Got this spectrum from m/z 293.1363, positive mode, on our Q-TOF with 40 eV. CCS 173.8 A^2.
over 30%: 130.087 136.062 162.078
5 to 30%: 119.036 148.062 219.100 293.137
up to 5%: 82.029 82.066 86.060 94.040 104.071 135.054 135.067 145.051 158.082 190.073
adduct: [M+H]+
formula: C12H16N6O3
smiles: CC(C(=O)N1CC(O)(CO)C1)n1cnc2c(N)ncnc21
name: 2-(6-amino-9H-purin-9-yl)-1-[3-hydroxy-3-(hydroxymethyl)azetidin-1-yl]propan-1-one
